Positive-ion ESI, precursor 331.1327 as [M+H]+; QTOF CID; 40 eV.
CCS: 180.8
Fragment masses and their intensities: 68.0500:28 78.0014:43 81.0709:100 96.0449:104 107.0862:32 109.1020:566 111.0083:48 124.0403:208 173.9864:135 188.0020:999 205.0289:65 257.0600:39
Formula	C14H22N2O5S
Name	5-(methylsulfamoyl)-N-(2,2,5,5-tetramethyloxolan-3-yl)furan-2-carboxamide
Smiles	CNS(=O)(=O)c1ccc(C(=O)NC2CC(C)(C)OC2(C)C)o1
